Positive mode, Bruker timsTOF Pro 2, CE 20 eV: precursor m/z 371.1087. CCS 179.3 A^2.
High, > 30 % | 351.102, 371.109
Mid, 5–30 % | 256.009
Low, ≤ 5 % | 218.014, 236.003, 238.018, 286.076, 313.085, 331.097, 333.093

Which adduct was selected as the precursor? [M+H]+. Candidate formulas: C8H19Cl2F3N8O (+0.9 ppm), C16H17ClF2N4O2 (+1.7 ppm), C9H19F5N6S2 (-5.0 ppm), C17H20F2N2OS2 (+7.9 ppm), C18H20ClFO5 (+8.4 ppm); 137 CHNOPSFCl formulas within 10 ppm. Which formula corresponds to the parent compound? C16H17ClF2N4O2. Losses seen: FH (hydrogen fluoride) to 351.102. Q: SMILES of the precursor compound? CCC1CN(C(=O)c2cnn(-c3ncccc3Cl)c2C(F)F)CC1O.
